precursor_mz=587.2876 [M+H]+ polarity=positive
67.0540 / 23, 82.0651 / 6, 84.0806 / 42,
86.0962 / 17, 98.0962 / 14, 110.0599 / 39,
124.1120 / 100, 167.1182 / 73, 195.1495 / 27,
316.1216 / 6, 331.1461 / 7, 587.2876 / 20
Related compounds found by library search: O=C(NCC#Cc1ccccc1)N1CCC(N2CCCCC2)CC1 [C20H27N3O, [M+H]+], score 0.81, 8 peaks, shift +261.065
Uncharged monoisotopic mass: 586.2791
Candidate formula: C33H38N4O6
Formula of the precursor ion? C33H39N4O6+
Which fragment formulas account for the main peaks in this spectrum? 195.1495 C11H19N2O+; 167.1182 C9H15N2O+; 124.1120 C8H14N+; 110.0599 C6H8NO+; 84.0806 C5H10N+
Structurally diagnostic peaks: 84.0806 = tetrahydropyridinium (piperidine type)
Which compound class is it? Camptothecins
What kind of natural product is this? Alkaloids; Tryptophan alkaloids
Candidate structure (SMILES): OC1(CC)C(=O)OCc2c1cc1n(c2=O)Cc2c-1nc1ccc(OC(=O)N3CCC(N4CCCCC4)CC3)cc1c2CC
What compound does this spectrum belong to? irinotecan
Isolated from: Taiwanofungus camphoratus, Glycyrrhiza glabra
MS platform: Orbitrap ID-X
Which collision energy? NCE 20/45/60 merged
